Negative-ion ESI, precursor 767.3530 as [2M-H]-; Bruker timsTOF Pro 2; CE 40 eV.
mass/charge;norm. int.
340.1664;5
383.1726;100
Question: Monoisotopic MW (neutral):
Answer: 384.1798
Question: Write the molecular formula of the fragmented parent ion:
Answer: C40H47N8O8-
Question: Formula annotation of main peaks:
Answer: 383.1726 C20H23N4O4-
Question: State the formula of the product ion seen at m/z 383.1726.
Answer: C20H23N4O4-
Question: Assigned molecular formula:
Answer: C20H24N4O4
Question: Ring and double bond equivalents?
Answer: 11
Question: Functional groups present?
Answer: carboxylic acid; amide; benzene ring; piperidine; pyrazole
Question: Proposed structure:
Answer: CCCc1cc(C(=O)Nc2ccc(C(=O)N3CCC(C(=O)O)CC3)cc2)[nH]n1
